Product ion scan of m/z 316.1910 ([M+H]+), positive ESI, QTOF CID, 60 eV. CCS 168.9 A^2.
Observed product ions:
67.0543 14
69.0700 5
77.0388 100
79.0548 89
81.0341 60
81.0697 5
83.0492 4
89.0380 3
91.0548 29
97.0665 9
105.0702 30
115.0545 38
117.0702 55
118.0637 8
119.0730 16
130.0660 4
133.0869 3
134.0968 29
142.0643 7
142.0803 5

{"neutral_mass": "315.1834", "precursor_ion": "C19H26NO3+", "fragments": "81.0341 C5H5O+; 79.0548 C6H7+; 77.0388 C6H5+", "diagnostic_ions": "91.0548 = benzyl/tropylium, 77.0388 = phenyl", "formula": "C19H25NO3", "rdbe": "8", "groups": "amide, benzene ring, morpholine", "smiles": "Cc1ccccc1C1CN(C(=O)C2CC3CCC2O3)C(C)CO1"}
